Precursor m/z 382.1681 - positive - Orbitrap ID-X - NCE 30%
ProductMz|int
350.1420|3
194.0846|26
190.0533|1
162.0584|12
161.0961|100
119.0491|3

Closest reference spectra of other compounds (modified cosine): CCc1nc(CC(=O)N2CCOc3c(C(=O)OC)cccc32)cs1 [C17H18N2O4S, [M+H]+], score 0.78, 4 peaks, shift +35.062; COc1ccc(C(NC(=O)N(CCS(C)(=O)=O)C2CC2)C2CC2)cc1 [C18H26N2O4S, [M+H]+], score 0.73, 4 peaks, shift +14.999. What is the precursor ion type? [M+H]+. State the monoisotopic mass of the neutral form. 381.1610. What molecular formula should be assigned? C19H27NO5S. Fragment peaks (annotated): 194.0846 C7H16NO3S+; 162.0584 C6H12NO2S+; 161.0961 C11H13O+. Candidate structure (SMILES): COCCN(C(=O)C1CC(C)(C)Oc2ccccc21)C1CCS(=O)(=O)C1.
